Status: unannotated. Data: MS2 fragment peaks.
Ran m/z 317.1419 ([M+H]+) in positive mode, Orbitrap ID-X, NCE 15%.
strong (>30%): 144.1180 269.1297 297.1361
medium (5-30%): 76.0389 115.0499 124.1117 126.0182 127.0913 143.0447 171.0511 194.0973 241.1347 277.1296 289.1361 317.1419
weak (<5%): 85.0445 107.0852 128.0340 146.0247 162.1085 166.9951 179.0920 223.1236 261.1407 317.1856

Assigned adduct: [M+H]+. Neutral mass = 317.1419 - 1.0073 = 316.1346 Da.
There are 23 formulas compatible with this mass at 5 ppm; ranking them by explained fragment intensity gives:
C13H18F2N4O3 -0.2 ppm, 97%
C14H22FN2O3P -1.8 ppm, 92%
C8H19ClF2N8O +2.5 ppm, 89%
C11H20F4N4S +0.5 ppm, 86%
Peak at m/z 171.0511: consistent with C5H7N4O3+ from C13H18F2N4O3, impossible for C14H22FN2O3P.
Scoring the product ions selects C13H18F2N4O3 (mass error -0.2 ppm, RDBE 6).
Fragment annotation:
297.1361 C13H18FN4O3+, loss of hydrogen fluoride (FH)
171.0511 C5H7N4O3+, loss of C8H12F2
144.1180 C8H15FN+, loss of C5H4FN3O3
127.0913 C8H12F+, loss of C5H7FN4O3
124.1117 C8H14N+, loss of C5H5F2N3O3
Pieces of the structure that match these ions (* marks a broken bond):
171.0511 *NC(=O)c1cn(CC(=O)O)nn1
These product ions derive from CC(NC(=O)c1cn(CC(=O)O)nn1)C1CCC(F)(F)CC1, molecular formula C13H18F2N4O3.
